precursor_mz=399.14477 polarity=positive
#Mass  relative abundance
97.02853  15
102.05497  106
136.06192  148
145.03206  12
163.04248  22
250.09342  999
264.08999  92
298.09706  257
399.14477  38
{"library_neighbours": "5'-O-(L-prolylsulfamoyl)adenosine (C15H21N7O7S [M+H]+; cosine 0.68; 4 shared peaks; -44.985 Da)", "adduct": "[M]+", "formula": "C15H23N6O5S+", "class": "5-deoxy-5-thionucleosides", "np_class": "Carbohydrates / Nucleosides", "smiles": "C[S+](CCC(N)C(=O)O)CC1OC(n2cnc3c(N)ncnc32)C(O)C1O", "name": "S-adenosyl-L-methionine", "reported_from": "Homo sapiens, Arabidopsis thaliana", "instrument": "Orbitrap ID-X", "collision_energy": "NCE 15"}
